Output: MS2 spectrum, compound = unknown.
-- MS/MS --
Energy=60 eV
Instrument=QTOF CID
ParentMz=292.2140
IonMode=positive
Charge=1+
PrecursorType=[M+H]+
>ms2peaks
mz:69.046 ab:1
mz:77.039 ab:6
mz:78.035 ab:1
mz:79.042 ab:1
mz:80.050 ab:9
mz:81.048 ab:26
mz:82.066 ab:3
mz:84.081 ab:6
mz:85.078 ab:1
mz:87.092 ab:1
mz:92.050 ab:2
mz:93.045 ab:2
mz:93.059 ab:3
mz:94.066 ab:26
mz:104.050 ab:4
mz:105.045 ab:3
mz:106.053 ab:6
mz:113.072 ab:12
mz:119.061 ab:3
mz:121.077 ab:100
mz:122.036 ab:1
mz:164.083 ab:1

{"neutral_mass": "291.2059", "precursor_ion": "C15H26N5O+", "fragments": "121.077 C7H9N2+, 113.072 C5H9N2O+, 106.053 C6H6N2+, 105.045 C6H5N2+, 104.050 C7H6N+, 94.066 C6H8N+, 84.081 C5H10N+, 80.050 C5H6N+", "formula": "C15H25N5O", "rdbe": "6", "groups": "tertiary amine; urea; pyrrolidine; pyrazole", "smiles": "CC1CN(C(=O)NC2CCCn3nccc32)CC1N(C)C"}
